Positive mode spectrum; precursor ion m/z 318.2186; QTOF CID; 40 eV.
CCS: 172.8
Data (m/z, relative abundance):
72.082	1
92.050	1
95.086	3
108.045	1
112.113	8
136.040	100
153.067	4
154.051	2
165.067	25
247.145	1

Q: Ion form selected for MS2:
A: [M+H]+
Q: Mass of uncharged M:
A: 317.2103
Q: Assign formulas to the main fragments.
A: 165.067 C8H9N2O2+; 136.040 C7H6NO2+; 112.113 C7H14N+
Q: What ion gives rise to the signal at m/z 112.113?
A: C7H14N+
Q: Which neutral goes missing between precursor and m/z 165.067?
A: C10H19N
Q: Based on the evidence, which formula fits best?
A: C18H27N3O2
Q: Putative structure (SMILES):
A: CCC1(N2CCCC2)CCN(C(=O)c2cncc(C)c2O)CC1
